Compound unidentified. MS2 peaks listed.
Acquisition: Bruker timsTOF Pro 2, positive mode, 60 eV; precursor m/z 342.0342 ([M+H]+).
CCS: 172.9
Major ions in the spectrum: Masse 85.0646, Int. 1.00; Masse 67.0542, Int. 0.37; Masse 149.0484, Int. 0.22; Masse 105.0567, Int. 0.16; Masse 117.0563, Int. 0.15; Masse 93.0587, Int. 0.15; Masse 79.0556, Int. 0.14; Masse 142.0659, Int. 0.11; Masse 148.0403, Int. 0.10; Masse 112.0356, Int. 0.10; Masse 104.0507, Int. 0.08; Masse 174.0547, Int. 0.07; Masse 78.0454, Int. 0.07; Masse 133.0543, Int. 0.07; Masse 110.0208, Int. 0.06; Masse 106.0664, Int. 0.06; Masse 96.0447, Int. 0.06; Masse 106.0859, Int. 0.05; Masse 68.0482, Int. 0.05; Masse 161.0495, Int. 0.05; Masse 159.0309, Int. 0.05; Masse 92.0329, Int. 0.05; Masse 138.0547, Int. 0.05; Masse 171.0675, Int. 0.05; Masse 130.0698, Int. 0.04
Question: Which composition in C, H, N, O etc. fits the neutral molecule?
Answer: C14H16BrNO4
Question: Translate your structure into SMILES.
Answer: Cc1c(NC(=O)C2CCCCO2)cc(Br)cc1C(=O)O
